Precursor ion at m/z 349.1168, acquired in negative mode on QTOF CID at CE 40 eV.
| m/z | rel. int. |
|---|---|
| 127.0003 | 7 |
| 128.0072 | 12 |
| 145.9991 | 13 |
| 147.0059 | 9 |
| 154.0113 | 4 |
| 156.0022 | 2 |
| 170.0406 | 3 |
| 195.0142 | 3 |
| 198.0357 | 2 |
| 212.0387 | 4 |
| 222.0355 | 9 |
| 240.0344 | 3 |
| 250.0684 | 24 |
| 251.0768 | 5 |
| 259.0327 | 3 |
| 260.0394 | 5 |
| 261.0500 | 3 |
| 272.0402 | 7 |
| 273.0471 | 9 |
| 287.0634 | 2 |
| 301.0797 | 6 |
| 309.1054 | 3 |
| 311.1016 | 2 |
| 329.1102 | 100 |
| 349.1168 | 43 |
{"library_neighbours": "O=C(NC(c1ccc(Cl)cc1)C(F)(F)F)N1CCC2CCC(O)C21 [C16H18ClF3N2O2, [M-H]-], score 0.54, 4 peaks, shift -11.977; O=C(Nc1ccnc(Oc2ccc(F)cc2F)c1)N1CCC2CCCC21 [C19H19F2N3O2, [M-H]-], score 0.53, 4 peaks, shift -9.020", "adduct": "[M-H]-", "formula": "C18H17F3N2O2", "smiles": "O=C(c1cc(F)c(F)c(O)c1F)N1CCCCCC1c1ccncc1", "name": "2,3,6-trifluoro-5-[2-(pyridin-4-yl)azepane-1-carbonyl]phenol"}
